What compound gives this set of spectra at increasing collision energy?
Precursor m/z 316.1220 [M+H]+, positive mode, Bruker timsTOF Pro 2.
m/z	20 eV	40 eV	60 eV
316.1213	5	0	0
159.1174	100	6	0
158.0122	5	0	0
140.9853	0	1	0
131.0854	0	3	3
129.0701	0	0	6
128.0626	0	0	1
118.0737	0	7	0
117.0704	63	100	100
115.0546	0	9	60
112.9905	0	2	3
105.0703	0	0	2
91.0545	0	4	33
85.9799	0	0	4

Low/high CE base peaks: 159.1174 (C12H15+) / 117.0704 (C9H9+).
1. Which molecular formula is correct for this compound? C17H18ClN3O
2. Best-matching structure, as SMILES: C(C)(NC(=O)c1ncncc1Cl)C1CCCc2ccccc21
3. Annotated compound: 5-chloro-N-[(1R)-1-(1,2,3,4-tetrahydronaphthalen-1-yl)ethyl]pyrimidine-4-carboxamide
